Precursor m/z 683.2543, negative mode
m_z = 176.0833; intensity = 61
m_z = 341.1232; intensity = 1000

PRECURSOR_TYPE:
[2M-H]-
Theoretical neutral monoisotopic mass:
342.1304
Empirical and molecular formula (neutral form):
C15H17F3N4O2
Assign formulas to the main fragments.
341.1232 C15H16F3N4O2-; 176.0833 C9H10N3O-
Assigned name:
2-{5,7-dimethyl-2-oxo-1H,2H-pyrazolo[1,5-a]pyrimidin-6-yl}-N-[3-(trifluoromethyl)cyclobutyl]acetamide
Connectivity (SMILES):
Cc1nc2cc(=O)[nH]n2c(C)c1CC(=O)NC1CC(C(F)(F)F)C1
Instrument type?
Bruker timsTOF Pro 2
CE:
40 eV
CCS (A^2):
246.5
